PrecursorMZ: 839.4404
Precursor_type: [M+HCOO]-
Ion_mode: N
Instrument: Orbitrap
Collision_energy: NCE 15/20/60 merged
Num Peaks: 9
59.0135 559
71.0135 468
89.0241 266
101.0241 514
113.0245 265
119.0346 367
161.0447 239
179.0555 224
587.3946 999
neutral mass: 794.4453
precursor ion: C43H67O16-
fragments: 587.3946 C35H55O7-; 101.0241 C4H5O3-; 59.0135 C2H3O2-
diagnostic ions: 113.0245 = hexuronic-acid or hexose ring fragment, 59.0135 = acetate or sugar cross-ring ion
formula: C42H66O14
rdbe: 10
class: Prenol lipids / Terpene glycosides
groups: carboxylic acid, ester, alcohol, glycoside
smiles: CC1OC(OC2CCC3(C)C(CCC4(C)C3CC=C3C5CC(C)(C)CCC5(C(=O)OC5OC(CO)C(O)C(O)C5O)CCC34C(=O)O)C2(C)C)C(O)C(O)C1O
main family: Rubiaceae
